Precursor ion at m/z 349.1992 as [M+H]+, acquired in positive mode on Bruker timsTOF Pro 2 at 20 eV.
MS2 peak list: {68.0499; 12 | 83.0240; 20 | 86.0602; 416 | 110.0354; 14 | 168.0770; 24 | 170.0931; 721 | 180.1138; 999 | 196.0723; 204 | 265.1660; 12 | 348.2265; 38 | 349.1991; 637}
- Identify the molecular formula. C16H24N6O3
- Structure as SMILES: Cc1noc(C2CC(O)CN2C(=O)Nc2ccn(CCC(C)C)n2)n1
